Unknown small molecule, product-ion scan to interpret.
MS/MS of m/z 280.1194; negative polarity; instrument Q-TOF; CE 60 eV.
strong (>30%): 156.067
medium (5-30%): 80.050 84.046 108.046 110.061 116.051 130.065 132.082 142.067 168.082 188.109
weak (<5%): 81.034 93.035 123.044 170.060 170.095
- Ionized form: [M-H]-
- For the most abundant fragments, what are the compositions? 188.109 C12H14NO-; 168.082 C12H10N-; 156.067 C7H10NO3-; 142.067 C10H8N-; 132.082 C9H10N-; 130.065 C9H8N-; 116.051 C8H6N-; 108.046 C6H6NO-
- Which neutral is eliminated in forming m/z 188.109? C2H4O4
- Elemental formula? C14H19NO5
- Structural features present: carboxylic acid; amide; pyrrolidine
- Resolved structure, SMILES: C1(C(=O)N2C(C(=O)O)CC3OCCC32)CC2CCC1O2
